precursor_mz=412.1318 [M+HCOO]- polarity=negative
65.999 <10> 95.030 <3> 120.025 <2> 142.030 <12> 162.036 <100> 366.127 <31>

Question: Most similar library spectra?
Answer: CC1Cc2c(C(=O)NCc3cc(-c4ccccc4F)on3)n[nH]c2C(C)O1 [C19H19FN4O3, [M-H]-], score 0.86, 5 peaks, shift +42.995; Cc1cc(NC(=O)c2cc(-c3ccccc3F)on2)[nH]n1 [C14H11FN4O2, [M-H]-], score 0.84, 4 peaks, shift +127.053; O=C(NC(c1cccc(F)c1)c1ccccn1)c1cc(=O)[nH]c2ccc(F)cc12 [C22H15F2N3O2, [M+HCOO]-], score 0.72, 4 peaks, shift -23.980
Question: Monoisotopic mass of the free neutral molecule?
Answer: 367.1332
Question: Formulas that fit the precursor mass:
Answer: C13H18FN9OS (-0.8 ppm), C20H18FN3O3 (+1.0 ppm), C12H25N5O4S2 (-3.3 ppm); 90 CHNOPSFCl formulas within 10 ppm
Question: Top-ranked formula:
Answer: C20H18FN3O3
Question: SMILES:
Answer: CC(=O)Nc1cccc(C(C)NC(=O)c2cc(-c3ccccc3F)on2)c1
Question: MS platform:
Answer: Bruker timsTOF Pro 2
Question: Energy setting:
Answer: 20/40/60 eV combined
Question: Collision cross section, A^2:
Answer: 199.9
